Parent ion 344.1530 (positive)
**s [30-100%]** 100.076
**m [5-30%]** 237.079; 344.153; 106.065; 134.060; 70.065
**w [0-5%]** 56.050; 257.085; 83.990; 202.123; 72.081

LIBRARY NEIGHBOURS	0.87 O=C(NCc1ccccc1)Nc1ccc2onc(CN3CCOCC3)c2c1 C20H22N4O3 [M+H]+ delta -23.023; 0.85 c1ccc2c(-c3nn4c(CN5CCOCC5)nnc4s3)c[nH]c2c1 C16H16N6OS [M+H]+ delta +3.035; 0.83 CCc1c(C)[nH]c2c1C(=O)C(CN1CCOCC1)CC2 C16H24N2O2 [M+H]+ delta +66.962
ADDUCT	[M+H]+
CANDIDATE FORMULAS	C16H25NO5S (+1.1 ppm), C19H22ClN3O (+1.7 ppm), C17H21N5OS (-2.8 ppm), C17H18FN5O2 (+3.7 ppm); 24 CHNOPSFCl formulas within 5 ppm
FORMULA	C17H21N5OS
RDBE	10
SMILES	n1nc(CN2CCOCC2)n2nc(C(CC)c3ccccc3)sc12
INSTRUMENT	Orbitrap ID-X
COLLISION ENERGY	stepped or merged NCE 20/30/60
